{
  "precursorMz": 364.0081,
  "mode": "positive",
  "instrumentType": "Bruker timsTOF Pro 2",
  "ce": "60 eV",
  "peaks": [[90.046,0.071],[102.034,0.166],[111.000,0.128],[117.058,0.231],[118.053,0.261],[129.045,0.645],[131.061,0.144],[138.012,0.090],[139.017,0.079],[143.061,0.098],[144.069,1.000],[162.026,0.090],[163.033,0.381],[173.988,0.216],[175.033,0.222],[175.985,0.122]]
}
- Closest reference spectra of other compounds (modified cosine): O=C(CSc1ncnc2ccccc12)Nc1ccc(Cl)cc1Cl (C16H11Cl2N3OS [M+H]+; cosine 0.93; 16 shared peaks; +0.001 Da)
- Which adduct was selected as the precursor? [M+H]+
- What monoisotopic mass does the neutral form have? 363.0000
- Top-ranked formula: C16H11Cl2N3OS
- Formula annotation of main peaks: 175.033 C9H7N2S+, 163.033 C8H7N2S+, 131.061 C8H7N2+, 129.045 C8H5N2+, 111.000 C6H4Cl+
- Groups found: amide, thioether, benzene ring, pyrimidine, aryl chloride
- Structure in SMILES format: O=C(CSc1ncnc2ccccc12)Nc1c(Cl)cccc1Cl
